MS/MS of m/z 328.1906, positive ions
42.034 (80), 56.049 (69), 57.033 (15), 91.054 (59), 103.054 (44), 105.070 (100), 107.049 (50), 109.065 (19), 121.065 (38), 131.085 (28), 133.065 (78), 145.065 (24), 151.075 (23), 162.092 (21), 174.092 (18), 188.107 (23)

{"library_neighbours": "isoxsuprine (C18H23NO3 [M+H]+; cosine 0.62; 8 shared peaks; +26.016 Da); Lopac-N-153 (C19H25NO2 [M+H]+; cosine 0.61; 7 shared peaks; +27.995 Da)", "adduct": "[M+H]+", "candidate_formulas": "C20H25NO3 (-0.4 ppm), C11H27FN5O3P (-0.7 ppm), C10H23F2N7O3 (+0.9 ppm), C15H26ClN5O (+2.2 ppm); 15 CHNOPSFCl formulas within 5 ppm", "formula": "C20H25NO3", "diagnostic_ions": "91.054 = benzyl/tropylium", "class": "Piperidines / Phenylpiperidines", "smiles": "CC(C(O)c1ccc(O)cc1)N1CCC(O)(c2ccccc2)CC1", "name": "Traxoprodil", "instrument": "Orbitrap ID-X", "collision_energy": "NCE 60"}
